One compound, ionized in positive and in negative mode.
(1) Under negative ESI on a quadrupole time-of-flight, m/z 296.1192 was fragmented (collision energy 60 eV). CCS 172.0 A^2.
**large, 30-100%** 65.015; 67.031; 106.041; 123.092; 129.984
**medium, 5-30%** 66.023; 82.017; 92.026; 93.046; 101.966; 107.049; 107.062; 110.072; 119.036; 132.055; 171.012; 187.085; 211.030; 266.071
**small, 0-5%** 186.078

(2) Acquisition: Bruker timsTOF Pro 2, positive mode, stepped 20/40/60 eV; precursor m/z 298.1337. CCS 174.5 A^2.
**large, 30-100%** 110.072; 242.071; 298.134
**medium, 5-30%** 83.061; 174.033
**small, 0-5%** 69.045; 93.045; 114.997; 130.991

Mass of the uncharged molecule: 297.1265 from 296.1192 as [M-H]-; 297.1264 from 298.1337 as [M+H]+.
formula	C12H19N5O2S
fragments	from the [M-H]- precursor, 211.030 C7H7N4O2S-; 123.092 C7H11N2-; 93.046 C5H5N2-; 67.031 C3H3N2-; 65.015 C3HN2-
smiles	Cc1cc(NS(=O)(=O)c2cnn(C(C)(C)C)c2)n(C)n1
